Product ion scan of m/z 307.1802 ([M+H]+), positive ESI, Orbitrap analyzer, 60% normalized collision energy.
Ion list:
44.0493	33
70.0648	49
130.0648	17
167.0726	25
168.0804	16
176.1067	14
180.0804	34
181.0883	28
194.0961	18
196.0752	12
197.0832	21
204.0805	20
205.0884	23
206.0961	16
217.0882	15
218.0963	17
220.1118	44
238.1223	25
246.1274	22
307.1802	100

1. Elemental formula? C20H22N2O
2. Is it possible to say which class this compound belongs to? Indoles and derivatives / Indoles
3. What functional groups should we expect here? tertiary amine; benzene ring; piperidine
4. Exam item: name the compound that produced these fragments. Koumine
5. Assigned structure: C=CC12CN(C)C3CC14C(=Nc1ccccc14)C1CC2C3CO1
6. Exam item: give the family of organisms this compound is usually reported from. Gelsemiaceae
